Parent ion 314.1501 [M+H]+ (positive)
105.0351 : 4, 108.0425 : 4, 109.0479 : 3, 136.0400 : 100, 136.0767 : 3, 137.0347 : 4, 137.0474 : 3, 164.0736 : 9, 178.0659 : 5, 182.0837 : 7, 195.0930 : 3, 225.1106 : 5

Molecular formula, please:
C17H19N3O3
Resolved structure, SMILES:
CCOc1nc(C)ccc1C(=O)Nc1cc(C(N)=O)ccc1C
Which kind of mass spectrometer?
Bruker timsTOF Pro 2
Energy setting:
40 eV
CCS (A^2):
181.8
